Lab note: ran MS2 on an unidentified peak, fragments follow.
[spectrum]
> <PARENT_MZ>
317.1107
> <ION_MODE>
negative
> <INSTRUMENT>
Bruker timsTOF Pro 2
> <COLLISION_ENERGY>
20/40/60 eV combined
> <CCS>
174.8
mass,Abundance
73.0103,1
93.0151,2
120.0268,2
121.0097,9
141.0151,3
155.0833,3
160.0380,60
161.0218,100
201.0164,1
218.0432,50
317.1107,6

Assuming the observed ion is [M-H]-, M is 317.1107 + 1.0073 = 318.1180 Da.
Exam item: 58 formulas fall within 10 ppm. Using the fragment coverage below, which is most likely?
C12H22N4O2S2 -1.4 ppm, 96%
C12H14N8O3 -2.9 ppm, 98%
C14H17F3N2O3 -3.6 ppm, 99%
C10H13F3N8O +4.8 ppm, 98%
Chosen: C14H17F3N2O3. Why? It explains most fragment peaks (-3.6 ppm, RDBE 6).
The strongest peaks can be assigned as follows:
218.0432 C9H7F3NO2-, loss of C5H9NO
161.0218 C7H4F3O-, loss of C7H12N2O2
121.0097 C7H2FO-, loss of C7H14F2N2O2
Explained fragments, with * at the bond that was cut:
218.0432 *NC(=O)COc1cccc(C(F)(F)F)c1
161.0218 *Oc1cccc(C(F)(F)F)c1
The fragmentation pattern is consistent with CC(C)(C)NC(=O)NC(=O)COc1cccc(C(F)(F)F)c1, formula C14H17F3N2O3.
